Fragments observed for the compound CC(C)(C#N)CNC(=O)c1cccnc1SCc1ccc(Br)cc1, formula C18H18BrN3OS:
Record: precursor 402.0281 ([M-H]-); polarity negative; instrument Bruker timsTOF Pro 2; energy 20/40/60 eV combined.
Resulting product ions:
big peaks | 402.0282 [C18H17BrN3OS-], 78.9195 [Br-], 277.9648 [C12H9BrNS-]
mid-size peaks | 218.0397 [C10H8N3OS-], 303.9430 [C13H7BrNOS-], 198.0385 [C12H8NS-], 81.0458 [C4H5N2-]
small peaks | 368.0413, 303.9522, 202.0981 [C11H12N3O-]
Ion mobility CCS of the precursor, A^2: 192.6
